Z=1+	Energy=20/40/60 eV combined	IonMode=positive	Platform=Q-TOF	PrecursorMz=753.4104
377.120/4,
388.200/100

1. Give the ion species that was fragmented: [2M+Na]+
2. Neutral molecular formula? C22H27N3O2
